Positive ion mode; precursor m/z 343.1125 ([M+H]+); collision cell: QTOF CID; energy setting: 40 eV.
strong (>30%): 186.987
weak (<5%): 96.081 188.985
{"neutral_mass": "342.1055", "precursor_ion": "C14H24BrN4O+", "fragments": "186.987 C6H8BrN2+", "formula": "C14H23BrN4O", "rdbe": "5", "groups": "amide; tertiary amine; pyrazole; aryl bromide", "smiles": "Cc1nn(C)c(CN2CCCC(CC(N)=O)CC2)c1Br"}
